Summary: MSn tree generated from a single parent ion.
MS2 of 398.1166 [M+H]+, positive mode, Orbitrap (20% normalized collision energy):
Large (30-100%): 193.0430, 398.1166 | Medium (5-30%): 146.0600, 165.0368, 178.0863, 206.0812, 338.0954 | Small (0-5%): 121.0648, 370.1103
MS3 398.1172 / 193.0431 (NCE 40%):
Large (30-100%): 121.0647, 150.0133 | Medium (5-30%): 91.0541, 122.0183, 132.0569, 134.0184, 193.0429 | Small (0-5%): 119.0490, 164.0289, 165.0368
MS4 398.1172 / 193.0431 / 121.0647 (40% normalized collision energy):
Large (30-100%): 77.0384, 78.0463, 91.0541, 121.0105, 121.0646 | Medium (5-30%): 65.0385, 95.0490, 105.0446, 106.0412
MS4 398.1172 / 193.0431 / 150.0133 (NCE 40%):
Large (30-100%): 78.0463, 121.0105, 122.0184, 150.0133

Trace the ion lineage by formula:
C20H20N3O4S+, minus C11H11NO3 gives C9H9N2OS+, minus CN2S gives C8H9O+
C20H20N3O4S+, minus C11H11NO3 gives C9H9N2OS+, minus CH3N2 gives C8H6OS+
{"formula": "C20H19N3O4S", "smiles": "COC(=O)C(Cc1ccccc1)NC(=O)c1snnc1-c1ccc(OC)cc1"}
